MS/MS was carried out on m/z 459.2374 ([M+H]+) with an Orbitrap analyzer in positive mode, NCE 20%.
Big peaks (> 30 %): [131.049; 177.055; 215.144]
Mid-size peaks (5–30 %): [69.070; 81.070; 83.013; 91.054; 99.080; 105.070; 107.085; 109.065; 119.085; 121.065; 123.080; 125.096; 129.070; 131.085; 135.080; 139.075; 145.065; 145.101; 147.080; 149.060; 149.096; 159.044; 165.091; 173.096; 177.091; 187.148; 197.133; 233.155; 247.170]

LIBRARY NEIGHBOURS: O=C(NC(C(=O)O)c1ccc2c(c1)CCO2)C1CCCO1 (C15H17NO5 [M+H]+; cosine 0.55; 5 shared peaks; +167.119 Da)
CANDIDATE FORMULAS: C26H34O7 (-0.7 ppm), C18H36ClFN4O6 (-1.3 ppm), C17H36F2N6O2S2 (-1.7 ppm), C24H34ClF3N2O (-2.3 ppm); 76 CHNOPSFCl formulas within 5 ppm
FORMULA: C26H34O7
GROUPS: carboxylic acid; ester; methoxy; epoxide; prenyl
SMILES: COC1C(OC(=O)C=CC=CC=CC=CC(=O)O)CCC2(CO2)C1C1(C)OC1CC=C(C)C
NAME: fumagillin
